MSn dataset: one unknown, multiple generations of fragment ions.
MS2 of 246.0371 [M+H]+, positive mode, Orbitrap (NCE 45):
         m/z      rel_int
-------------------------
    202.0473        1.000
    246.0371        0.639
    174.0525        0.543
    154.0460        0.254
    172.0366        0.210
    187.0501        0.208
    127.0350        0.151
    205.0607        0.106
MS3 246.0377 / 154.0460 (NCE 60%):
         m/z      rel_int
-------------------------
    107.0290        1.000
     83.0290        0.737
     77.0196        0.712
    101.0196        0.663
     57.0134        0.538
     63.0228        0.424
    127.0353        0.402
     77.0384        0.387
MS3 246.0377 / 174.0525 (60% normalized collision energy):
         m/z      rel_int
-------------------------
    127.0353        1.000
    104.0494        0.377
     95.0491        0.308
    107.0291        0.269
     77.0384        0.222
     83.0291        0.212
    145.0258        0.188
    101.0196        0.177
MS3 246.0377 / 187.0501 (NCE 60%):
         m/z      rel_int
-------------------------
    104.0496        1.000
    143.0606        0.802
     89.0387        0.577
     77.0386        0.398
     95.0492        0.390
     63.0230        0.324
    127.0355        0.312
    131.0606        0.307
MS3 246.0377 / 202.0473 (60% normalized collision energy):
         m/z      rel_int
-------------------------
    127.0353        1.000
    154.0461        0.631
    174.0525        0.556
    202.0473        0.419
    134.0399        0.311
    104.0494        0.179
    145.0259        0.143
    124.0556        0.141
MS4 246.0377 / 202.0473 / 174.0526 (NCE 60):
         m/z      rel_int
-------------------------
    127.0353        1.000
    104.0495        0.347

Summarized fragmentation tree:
C10H7F3NO3+, minus C2HFO3 gives C8H6F2N+
C10H7F3NO3+, minus C2O3 gives C8H7F3N+
C10H7F3NO3+, minus CO2 gives C9H7F3NO+, minus CO gives C8H7F3N+
- What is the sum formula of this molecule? C10H6F3NO3
- Annotated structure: Cc1cc(C(F)(F)F)c2cc(C(=O)O)oc2n1
